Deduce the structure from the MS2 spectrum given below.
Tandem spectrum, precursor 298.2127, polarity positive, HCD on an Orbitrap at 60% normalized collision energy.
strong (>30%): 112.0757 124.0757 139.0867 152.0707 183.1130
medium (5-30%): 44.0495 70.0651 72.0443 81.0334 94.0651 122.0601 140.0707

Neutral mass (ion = [M+H]+): 298.2127 - 1.0073 = 297.2054 Da.
Only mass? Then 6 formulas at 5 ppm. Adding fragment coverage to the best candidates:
C15H27N3O3 +0.6 ppm, 100%
C13H29F2N3S +1.3 ppm, 7%
C8H27N9OS -1.7 ppm, 11%
C9H28N7O2P +4.1 ppm, 11%
In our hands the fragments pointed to C15H27N3O3: +0.6 ppm, RDBE 4.
Working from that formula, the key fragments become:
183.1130 C9H15N2O2+, loss of C6H13NO
152.0707 C8H10NO2+, loss of C7H18N2O
140.0707 C7H10NO2+, loss of C8H18N2O
139.0867 C7H11N2O+, loss of C8H17NO2
124.0757 C7H10NO+, loss of C8H18N2O2
112.0757 C6H10NO+, loss of C9H18N2O2
72.0443 C3H6NO+, loss of C12H22N2O2
Final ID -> CN1CCC(C(=O)NCCN2CCOCC2(C)C)CC1=O | C15H27N3O3
